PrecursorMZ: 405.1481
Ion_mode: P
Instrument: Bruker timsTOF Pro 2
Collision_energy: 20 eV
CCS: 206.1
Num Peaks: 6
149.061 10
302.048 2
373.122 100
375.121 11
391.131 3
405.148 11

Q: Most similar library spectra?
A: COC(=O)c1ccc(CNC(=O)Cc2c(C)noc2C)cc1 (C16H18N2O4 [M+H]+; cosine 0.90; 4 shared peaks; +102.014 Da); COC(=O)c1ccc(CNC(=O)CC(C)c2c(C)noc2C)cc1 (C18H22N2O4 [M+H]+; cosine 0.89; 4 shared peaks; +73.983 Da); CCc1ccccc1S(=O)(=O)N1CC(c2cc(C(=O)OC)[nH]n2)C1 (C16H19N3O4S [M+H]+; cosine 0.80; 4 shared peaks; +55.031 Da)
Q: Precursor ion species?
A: [M+H]+
Q: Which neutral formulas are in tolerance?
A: C17H26Cl2F4N2 (-0.2 ppm), C20H24N2O5S (+0.6 ppm), C24H24N2S2 (+6.8 ppm), C14H22F2N8S2 (+7.8 ppm); 159 CHNOPSFCl formulas within 10 ppm
Q: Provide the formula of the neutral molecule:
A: C20H24N2O5S
Q: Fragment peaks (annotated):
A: 373.122 C19H21N2O4S+; 149.061 C9H9O2+
Q: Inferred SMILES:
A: CCN(CC)S(=O)(=O)c1cccc(C(=O)NCc2ccc(C(=O)OC)cc2)c1
